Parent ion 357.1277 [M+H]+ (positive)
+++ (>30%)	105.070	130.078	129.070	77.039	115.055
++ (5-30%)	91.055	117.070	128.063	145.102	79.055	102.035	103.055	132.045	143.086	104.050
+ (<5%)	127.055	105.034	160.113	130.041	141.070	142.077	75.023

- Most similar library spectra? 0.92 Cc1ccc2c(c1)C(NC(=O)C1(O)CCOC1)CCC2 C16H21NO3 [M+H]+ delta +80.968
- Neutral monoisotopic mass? 356.1195
- Formula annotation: C19H20N2O3S
- Degrees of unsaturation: 11
- Which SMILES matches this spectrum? c12ccccc1c(CS(=O)(=O)N1CCCC1c1cccc(C)c1)no2
- Chemical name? 3-({[2-(3-methylphenyl)pyrrolidin-1-yl]sulfonyl}methyl)-1,2-benzoxazole
- Instrument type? Bruker timsTOF Pro 2
- Collision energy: 60 eV
- Collision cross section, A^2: 176.5
